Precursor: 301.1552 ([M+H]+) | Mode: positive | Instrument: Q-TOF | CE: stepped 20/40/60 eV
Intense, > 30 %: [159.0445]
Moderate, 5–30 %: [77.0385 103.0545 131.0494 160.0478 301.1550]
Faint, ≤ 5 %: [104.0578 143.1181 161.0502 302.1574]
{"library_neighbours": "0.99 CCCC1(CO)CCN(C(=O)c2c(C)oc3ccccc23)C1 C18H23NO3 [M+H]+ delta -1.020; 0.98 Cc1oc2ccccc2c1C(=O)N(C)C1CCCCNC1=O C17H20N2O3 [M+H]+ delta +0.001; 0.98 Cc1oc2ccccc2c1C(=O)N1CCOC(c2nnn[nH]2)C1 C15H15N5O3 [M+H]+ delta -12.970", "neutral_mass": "300.1474", "candidate_formulas": "C10H20N8OS (-0.5 ppm), C17H20N2O3 (+1.8 ppm), C15H17FN6 (-6.5 ppm); 33 CHNOPSFCl formulas within 10 ppm", "formula": "C17H20N2O3", "precursor_ion": "C17H21N2O3+", "fragments": "159.0445 C10H7O2+; 131.0494 C9H7O+; 103.0545 C8H7+; 77.0385 C6H5+", "smiles": "c12ccccc1oc(C)c2C(=O)N1CC2OCCN(C)C2C1", "name": "(4aS,7aR)-4-methyl-6-(2-methyl-1-benzofuran-3-carbonyl)-octahydropyrrolo[3,4-b][1,4]oxazine"}
